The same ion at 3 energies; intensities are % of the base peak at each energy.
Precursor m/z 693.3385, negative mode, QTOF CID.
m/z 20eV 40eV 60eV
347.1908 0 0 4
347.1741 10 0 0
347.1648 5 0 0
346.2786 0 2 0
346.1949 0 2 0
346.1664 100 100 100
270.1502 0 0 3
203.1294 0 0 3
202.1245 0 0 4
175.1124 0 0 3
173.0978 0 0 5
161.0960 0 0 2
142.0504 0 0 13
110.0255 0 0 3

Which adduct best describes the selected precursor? [2M-H]-. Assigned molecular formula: C19H25NO5. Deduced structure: COc1ccc(C)cc1C1(CNC(=O)C2CC2C(=O)O)CCOCC1.
